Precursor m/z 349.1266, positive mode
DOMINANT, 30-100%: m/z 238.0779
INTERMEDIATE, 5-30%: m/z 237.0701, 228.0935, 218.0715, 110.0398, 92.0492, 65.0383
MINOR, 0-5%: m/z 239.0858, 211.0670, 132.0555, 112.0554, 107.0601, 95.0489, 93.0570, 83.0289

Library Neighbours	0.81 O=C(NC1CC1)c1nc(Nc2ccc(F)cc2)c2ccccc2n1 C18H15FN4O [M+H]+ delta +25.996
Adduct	[M+H]+
Candidate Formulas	C8H22Cl2N8O3 (+0.4 ppm), C11H25FN2O5S2 (+1.2 ppm), C20H14F2N4 (+1.9 ppm); 45 CHNOPSFCl formulas within 5 ppm
Formula	C20H14F2N4
Precursor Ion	C20H15F2N4+
Smiles	Fc1ccc(Nc2nc3ccccc3nc2Nc2ccc(F)cc2)cc1
Instrument	Orbitrap ID-X
Collision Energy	NCE 60
